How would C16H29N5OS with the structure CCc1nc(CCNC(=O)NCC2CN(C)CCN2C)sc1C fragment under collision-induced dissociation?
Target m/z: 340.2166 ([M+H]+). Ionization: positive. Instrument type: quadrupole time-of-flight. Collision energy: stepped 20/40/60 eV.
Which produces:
mass/charge	intensity
340.2169	0.13
197.0749	0.08
171.0955	0.28
170.1294	1.00
154.0691	0.08
144.1507	0.04
142.0691	0.07
141.0614	0.03
127.1238	0.05
125.1082	0.06
113.0717	0.05
112.1002	0.09
97.0768	0.03
84.0812	0.06
82.0655	0.04
70.0654	0.03
